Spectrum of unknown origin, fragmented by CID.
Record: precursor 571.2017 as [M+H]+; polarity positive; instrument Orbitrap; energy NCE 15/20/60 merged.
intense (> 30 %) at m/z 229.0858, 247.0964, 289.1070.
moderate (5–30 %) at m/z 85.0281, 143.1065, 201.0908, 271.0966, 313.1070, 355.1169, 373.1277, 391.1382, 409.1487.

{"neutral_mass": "570.1949", "formula": "C26H34O14", "rdbe": "10", "class": "Organooxygen compounds", "smiles": "COc1cc(OC2OC(COC3OC(CO)C(O)C(O)C3O)C(O)C(O)C2O)c2c(O)c(C(C)=O)c(C)cc2c1", "name": "Torachrysone gentiobioside", "main_family": "Fabaceae"}
